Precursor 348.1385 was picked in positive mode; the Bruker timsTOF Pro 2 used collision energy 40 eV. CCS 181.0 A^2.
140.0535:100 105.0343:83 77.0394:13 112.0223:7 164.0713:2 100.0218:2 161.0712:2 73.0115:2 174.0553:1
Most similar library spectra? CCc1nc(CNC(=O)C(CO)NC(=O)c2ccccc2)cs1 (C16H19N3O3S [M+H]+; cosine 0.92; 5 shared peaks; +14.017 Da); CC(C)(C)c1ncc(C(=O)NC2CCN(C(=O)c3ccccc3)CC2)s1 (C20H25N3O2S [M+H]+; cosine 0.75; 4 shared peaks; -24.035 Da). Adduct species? [M+H]+. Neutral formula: C17H21N3O3S. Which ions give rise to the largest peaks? 140.0535 C7H10NS+, 112.0223 C5H6NS+, 105.0343 C7H5O+, 77.0394 C6H5+. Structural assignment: CCC(NC(=O)C(CO)NC(=O)c1ccccc1)c1nc(C)cs1.
